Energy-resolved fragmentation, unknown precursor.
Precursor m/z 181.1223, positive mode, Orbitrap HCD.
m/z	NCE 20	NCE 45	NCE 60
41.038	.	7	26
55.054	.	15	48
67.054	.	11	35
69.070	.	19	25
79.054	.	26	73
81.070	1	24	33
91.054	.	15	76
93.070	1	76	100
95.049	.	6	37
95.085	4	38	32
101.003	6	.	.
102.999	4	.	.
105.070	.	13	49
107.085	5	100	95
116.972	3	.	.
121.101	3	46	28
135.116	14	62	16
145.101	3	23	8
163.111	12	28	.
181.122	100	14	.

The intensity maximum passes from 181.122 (C11H17O2+) at low energy to 93.070 (C7H9+) at high energy.
Which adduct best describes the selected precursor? [M+H]+. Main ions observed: 163.111 C11H15O+; 145.101 C11H13+; 135.116 C10H15+; 121.101 C9H13+; 107.085 C8H11+; 105.070 C8H9+; 95.085 C7H11+; 95.049 C6H7O+. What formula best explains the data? C11H16O2. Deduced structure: CC1(C)CCCC2(C)OC(=O)C=C12. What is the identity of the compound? Dihydroactinidiolide. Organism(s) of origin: Nicotiana tabacum, Vitis vinifera, Centipeda minima and others.
